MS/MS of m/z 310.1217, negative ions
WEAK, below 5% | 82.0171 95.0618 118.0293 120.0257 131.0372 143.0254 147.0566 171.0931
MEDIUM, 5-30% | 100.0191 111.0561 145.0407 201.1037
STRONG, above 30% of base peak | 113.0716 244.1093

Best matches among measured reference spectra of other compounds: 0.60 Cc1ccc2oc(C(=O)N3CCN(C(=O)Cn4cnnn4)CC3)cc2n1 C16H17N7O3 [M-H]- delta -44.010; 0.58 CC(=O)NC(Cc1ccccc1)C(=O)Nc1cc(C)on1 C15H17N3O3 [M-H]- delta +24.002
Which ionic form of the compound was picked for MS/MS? [M+HCOO]-
What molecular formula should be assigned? C13H16FN3O2
Which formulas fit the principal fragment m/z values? 244.1093 C13H14N3O2-, 201.1037 C12H13N2O-, 113.0716 C5H9N2O-, 111.0561 C5H7N2O-, 100.0191 C7H2N-
Structure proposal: CCC(CO)NC(=O)NCc1cc(C#N)ccc1F
MS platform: Bruker timsTOF Pro 2
Collision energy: stepped 20/40/60 eV
